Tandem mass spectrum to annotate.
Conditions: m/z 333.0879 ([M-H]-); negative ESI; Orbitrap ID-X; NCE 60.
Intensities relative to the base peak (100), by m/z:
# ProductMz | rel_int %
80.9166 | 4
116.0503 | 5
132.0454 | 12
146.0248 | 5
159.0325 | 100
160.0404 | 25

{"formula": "C19H14N2O4", "smiles": "O=C(O)C(Cc1c[nH]c2ccccc12)N1C(=O)c2ccccc2C1=O"}
